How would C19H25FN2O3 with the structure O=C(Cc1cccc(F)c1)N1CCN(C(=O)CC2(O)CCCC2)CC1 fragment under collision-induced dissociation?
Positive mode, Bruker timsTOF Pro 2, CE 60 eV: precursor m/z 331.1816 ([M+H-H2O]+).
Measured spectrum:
mz: [68.0490, 70.0629, 79.0542, 81.0705, 83.0311, 87.0911, 109.0449, 113.0698]
abundance: [2, 2, 19, 4, 6, 5, 100, 2]
label: ["C4H6N+", null, "C6H7+", "C6H9+", null, "C4H11N2+", "C7H6F+", "C5H9N2O+"]
CCS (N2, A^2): 181.4
